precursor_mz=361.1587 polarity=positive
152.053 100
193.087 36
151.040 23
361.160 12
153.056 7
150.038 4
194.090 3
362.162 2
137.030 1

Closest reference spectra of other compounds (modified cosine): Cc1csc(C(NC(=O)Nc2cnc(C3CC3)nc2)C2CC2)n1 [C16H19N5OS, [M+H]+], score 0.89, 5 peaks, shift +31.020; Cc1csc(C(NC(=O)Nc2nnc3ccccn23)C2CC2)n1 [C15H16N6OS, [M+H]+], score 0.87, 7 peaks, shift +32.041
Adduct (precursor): [M+H]+
Formula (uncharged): C19H24N2O3S
Exercise: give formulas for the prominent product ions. 193.087 C11H13O3+, 152.053 C8H10NS+, 151.040 C8H7O3+, 150.038 C8H8NS+
What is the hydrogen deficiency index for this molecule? 9
What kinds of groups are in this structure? amide, methoxy, benzene ring, thiazole
Structure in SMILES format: COc1cc(C(=O)NC(c2nc(C)cs2)C2CC2)ccc1OC(C)C
Instrument: Bruker timsTOF Pro 2
Which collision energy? 20 eV
Collision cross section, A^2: 194.6
